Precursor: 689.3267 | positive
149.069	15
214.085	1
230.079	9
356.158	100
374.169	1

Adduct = [2M+Na]+
Formula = C17H23N3O4
Fragments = 356.158 C17H23N3NaO4+
Smiles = CCOc1ccc(-c2nonc2NC(=O)CC(C)C)cc1OCC
Name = N-[4-(3,4-diethoxyphenyl)-1,2,5-oxadiazol-3-yl]-3-methylbutanamide
Instrument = Bruker timsTOF Pro 2
Collision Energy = 40 eV
Ccs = 283.5
